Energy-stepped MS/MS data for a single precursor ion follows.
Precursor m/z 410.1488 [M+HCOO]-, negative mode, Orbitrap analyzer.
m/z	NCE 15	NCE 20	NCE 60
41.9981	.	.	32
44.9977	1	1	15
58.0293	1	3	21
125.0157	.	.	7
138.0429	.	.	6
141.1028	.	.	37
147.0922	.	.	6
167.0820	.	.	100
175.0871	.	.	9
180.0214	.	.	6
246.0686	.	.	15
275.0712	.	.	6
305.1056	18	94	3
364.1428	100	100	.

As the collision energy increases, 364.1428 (C18H23ClN3O3-) gives way to 167.0820 (C8H11N2O2-) as the dominant ion.
MS2 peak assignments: 364.1428 C18H23ClN3O3-, 305.1056 C16H18ClN2O2-, 246.0686 C14H13ClNO-, 167.0820 C8H11N2O2-, 141.1028 C7H13N2O-, 58.0293 C2H4NO-, 41.9981 CNO-
What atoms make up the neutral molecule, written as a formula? C18H24ClN3O3
Annotation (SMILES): CNC(=O)C1(NC(=O)CC(NC(C)=O)c2ccc(Cl)cc2)CCCC1
